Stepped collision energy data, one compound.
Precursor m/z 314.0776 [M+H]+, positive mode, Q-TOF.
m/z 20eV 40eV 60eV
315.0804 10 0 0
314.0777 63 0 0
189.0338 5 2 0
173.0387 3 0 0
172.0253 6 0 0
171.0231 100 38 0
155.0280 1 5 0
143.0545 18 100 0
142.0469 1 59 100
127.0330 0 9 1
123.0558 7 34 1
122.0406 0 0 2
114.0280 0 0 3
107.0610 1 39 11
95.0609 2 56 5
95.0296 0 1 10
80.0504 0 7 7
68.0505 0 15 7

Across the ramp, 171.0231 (C6H7N2O2S+) is the base peak at the low end and 142.0469 (C7H6F2N+) at the high end.
- Annotate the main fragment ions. 171.0231 C6H7N2O2S+, 142.0469 C7H6F2N+, 95.0609 C5H7N2+, 95.0296 C6H4F+
- Neutral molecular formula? C13H13F2N3O2S
- State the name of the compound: N-(2,5-difluorophenyl)-N-methyl-5H,6H,7H-pyrrolo[1,2-a]imidazole-3-sulfonamide
- Top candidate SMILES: CN(c1cc(F)ccc1F)S(=O)(=O)c1cnc2n1CCC2
